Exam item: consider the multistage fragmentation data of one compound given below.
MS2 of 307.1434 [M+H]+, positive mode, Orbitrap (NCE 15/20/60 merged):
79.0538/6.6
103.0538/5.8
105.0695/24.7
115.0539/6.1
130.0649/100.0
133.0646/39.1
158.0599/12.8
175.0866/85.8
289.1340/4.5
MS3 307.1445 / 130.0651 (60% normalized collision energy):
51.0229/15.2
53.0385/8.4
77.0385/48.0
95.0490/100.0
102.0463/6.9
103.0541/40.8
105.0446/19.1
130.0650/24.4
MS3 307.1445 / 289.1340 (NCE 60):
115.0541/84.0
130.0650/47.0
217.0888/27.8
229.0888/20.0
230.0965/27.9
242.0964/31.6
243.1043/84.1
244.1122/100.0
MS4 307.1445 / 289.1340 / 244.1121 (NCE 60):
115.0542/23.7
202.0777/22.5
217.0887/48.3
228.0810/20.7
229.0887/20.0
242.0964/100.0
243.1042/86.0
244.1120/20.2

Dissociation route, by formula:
C19H19N2O2+, minus C10H11NO2 gives C9H8N+
C19H19N2O2+, minus H2O gives C19H17N2O+, minus CH3NO gives C18H14N+
- Write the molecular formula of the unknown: C19H18N2O2
- Structure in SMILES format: c1cccc2[nH]cc(CC(=O)NC3c4ccccc4CC3O)c12
